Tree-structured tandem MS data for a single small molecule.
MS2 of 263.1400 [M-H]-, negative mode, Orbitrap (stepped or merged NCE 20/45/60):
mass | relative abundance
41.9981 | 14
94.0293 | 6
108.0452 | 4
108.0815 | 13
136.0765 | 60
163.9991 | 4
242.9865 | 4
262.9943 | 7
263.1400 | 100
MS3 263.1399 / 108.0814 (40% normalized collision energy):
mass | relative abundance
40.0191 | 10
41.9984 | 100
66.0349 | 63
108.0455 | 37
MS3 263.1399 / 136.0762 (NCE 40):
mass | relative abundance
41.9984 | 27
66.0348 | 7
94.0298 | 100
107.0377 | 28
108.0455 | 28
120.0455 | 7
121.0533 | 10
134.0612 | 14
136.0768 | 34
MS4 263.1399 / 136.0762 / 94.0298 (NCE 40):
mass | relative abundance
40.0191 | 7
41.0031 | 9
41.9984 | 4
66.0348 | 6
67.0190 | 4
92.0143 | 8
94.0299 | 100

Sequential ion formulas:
C14H19N2O3-, minus C7H9NO3 gives C7H10N-
C14H19N2O3-, minus C6H9NO2 gives C8H10NO-, minus C3H6 gives C5H4NO-
Question: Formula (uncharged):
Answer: C14H20N2O3
Question: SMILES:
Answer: CC(C)c1cc(C(=O)NC2(C)CCOC2)cc(=O)[nH]1
